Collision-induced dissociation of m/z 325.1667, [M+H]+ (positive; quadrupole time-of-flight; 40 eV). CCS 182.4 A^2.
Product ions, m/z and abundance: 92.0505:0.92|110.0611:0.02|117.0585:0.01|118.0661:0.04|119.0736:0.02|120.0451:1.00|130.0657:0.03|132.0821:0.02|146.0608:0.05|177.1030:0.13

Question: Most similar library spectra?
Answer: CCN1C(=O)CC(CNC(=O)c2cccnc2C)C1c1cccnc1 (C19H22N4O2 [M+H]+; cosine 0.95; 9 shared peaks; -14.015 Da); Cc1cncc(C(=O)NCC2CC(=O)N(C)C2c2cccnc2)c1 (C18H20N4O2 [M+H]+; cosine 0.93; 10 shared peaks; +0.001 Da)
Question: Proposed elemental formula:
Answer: C18H20N4O2
Question: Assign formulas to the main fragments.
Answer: 177.1030 C10H13N2O+, 120.0451 C7H6NO+, 92.0505 C6H6N+
Question: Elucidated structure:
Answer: Cc1ncccc1C(=O)NCC1CC(=O)N(C)C1c1cccnc1
